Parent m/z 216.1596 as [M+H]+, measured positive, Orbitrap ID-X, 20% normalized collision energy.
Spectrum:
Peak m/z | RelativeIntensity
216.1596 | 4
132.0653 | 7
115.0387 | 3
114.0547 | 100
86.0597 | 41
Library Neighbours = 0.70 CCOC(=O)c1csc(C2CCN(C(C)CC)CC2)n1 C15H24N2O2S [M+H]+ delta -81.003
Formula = C11H21NO3
Fragments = 132.0653 C5H10NO3+, 115.0387 C5H7O3+, 114.0547 C5H8NO2+, 86.0597 C4H8NO+
Class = Carboxylic acids and derivatives / Amino acids, peptides, and analogues
Smiles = CCCCCCOC(=O)CCC(=O)CN
Name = Hexaminolevulinate
